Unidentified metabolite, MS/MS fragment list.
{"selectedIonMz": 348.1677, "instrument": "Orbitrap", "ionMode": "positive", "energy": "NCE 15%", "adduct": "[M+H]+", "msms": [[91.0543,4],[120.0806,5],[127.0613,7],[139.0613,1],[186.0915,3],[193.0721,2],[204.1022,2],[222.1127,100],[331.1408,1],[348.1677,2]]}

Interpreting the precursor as [M+H]+ gives M = 348.1677 - 1.0073, i.e. 347.1604 Da.
With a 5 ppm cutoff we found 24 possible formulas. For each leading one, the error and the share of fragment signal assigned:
C13H22FN5O5 -0.2 ppm, 94%
C9H27ClN7O3P +0.8 ppm, 85%
C14H26N3O5P -1.7 ppm, 88%
C16H21N5O4 +3.1 ppm, 100%
C14H23F2N5OS +3.7 ppm, 94%
Result: C16H21N5O4 explains the most MS/MS signal at +3.1 ppm, RDBE 9.
Fragment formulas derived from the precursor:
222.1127 C12H16NO3+, loss of C4H6N4O
127.0613 C4H7N4O+, loss of C12H15NO3
120.0806 C8H10N+, loss of C8H12N4O4
91.0543 C7H7+, loss of C9H15N5O4; benzyl/tropylium
Pretty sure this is NC(=O)c1ncn(C2OC(CNCc3ccccc3)C(O)C2O)c1N - formula checks out as C16H21N5O4.
